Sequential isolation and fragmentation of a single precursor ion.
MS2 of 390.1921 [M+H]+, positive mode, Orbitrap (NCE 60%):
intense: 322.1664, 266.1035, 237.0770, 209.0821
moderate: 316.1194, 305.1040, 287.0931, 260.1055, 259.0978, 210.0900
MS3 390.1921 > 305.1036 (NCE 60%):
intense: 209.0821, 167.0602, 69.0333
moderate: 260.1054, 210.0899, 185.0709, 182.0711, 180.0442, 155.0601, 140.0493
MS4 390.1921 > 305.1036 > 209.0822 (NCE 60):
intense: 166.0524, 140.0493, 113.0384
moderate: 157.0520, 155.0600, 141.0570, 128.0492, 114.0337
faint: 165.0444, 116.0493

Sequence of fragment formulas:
C22H24N5O2+ -(C5H11N)-> C17H13N4O2+ -(C5H4O2)-> C12H9N4+
Question: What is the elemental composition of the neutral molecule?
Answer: C22H23N5O2
Question: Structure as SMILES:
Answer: c1cc(-c2ccc(C(=O)N3CC(C)(C)C3)cc2)n2nc(NC(=O)C3CC3)nc2c1
Question: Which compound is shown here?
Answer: Solcitinib
